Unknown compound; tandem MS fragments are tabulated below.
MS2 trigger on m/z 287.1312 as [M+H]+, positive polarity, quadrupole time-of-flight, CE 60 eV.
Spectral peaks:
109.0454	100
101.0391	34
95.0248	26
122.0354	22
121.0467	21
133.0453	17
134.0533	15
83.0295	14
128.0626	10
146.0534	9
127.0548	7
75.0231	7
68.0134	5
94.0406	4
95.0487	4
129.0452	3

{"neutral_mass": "286.1230", "precursor_ion": "C15H16FN4O+", "fragments": "146.0534 C10H7F+; 134.0533 C9H7F+; 133.0453 C9H6F+; 122.0354 C5H4N3O+; 121.0467 C8H6F+; 109.0454 C7H6F+; 101.0391 C8H5+; 75.0231 C6H3+", "diagnostic_ions": "109.0454 = fluorobenzyl", "formula": "C15H15FN4O", "rdbe": "10", "groups": "amide; aniline nitrogen; benzene ring; pyrimidine; aryl fluoride", "smiles": "Nc1ncncc1C(=O)NCC1(c2cccc(F)c2)CC1"}
